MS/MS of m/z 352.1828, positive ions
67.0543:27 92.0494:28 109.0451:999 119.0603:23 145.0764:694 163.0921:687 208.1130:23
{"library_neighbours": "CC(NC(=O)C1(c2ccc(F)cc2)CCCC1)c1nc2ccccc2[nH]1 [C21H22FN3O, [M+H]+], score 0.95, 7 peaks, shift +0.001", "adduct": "[M+H]+", "formula": "C21H22FN3O", "precursor_ion": "C21H23FN3O+", "fragments": "163.0921 C11H12F+, 145.0764 C9H9N2+, 109.0451 C7H6F+", "smiles": "CC(NC(=O)C1(c2ccccc2F)CCCC1)c1nc2ccccc2[nH]1", "instrument": "Bruker timsTOF Pro 2", "collision_energy": "40 eV", "ccs": "183.6"}
